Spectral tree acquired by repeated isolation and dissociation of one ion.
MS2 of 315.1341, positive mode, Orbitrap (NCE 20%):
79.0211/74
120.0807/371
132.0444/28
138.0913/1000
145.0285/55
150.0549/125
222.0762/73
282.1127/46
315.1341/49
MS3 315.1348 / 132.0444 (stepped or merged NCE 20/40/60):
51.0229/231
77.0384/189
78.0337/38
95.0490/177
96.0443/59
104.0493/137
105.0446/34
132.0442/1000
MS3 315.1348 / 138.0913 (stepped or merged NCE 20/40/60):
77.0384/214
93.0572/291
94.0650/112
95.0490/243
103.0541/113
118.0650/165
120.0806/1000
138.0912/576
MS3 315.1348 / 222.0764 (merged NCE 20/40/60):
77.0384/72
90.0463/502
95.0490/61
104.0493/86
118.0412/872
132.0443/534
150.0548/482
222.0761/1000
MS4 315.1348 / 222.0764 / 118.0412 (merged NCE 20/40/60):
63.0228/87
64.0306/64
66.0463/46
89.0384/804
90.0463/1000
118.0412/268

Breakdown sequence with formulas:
C17H19N2O4+, minus C9H13NO3 gives C8H6NO+
C17H19N2O4+, minus C9H7NO3 gives C8H12NO+
C17H19N2O4+, minus C6H7N gives C11H12NO4+, minus C3H6NO3 gives C8H6O+
- What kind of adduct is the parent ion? [M+H]+
- What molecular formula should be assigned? C17H18N2O4
- Likely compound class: Benzene and substituted derivatives / Phenylacetamides
- Which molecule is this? HPOB
- Molecular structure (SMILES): O=C(NO)c1ccc(CC(=O)N(CCO)c2ccccc2)cc1
